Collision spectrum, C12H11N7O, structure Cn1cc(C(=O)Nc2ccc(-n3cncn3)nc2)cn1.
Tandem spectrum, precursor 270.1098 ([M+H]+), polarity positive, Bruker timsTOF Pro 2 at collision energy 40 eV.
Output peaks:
(93.0451; 8) [C5H5N2+]; (94.0295; 6) [C5H4NO+]; (105.0453; 5) [C6H5N2+]; (109.0401; 100) [C5H5N2O+]; (119.0245; 8) [C6H3N2O+]; (135.0668; 51); (136.0513; 10); (146.0721; 13); (161.0462; 24); (173.0831; 6) [C9H9N4+]; (201.0777; 34) [C10H9N4O+]; (243.0997; 30)
Collision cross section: 170.0
